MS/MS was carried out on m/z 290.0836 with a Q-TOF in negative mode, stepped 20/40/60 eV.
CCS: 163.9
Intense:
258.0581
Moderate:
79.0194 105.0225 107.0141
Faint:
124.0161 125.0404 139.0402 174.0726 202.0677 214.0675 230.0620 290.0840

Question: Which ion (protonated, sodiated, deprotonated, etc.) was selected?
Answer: [M-H]-
Question: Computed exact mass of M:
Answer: 291.0907
Question: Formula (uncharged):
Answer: C15H14FNO4
Question: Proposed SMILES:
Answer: COC(=O)Cc1occc1C(=O)Nc1ccc(C)c(F)c1
Question: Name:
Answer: methyl 2-{3-[(3-fluoro-4-methylphenyl)carbamoyl]furan-2-yl}acetate
